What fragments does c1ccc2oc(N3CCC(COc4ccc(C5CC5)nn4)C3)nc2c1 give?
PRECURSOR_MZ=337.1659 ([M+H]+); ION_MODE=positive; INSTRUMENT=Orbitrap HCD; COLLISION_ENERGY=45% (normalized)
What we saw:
# Tall (>30%)
147.055 [C8H7N2O+],201.102 [C12H13N2O+]
# Medium (5-30%)
173.071 [C10H9N2O+],137.071 [C7H9N2O+],337.166 [C19H21N4O2+],203.118 [C12H15N2O+]
# Short (<5%)
199.087 [C12H11N2O+],191.118 [C11H15N2O+]
